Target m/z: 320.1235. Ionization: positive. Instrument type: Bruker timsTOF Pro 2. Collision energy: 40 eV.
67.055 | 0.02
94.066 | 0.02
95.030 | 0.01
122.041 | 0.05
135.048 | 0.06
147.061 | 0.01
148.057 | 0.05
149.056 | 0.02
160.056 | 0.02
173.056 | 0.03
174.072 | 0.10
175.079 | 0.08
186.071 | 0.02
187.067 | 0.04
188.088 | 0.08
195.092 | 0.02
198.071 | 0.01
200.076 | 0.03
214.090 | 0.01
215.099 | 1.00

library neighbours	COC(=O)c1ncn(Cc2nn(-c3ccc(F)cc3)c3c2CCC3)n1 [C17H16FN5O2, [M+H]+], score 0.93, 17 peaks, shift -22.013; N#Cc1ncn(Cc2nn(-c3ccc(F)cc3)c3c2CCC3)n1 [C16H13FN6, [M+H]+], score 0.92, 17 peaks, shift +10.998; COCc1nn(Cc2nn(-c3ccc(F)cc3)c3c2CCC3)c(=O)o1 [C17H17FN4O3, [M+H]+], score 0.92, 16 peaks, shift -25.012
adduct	[M+H]+
formula	C16H18FN3OS
precursor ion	C16H19FN3OS+
fragments	215.099 C13H12FN2+, 187.067 C11H8FN2+
rdbe	9
smiles	NC(=O)CCSCc1nn(-c2ccc(F)cc2)c2c1CCC2
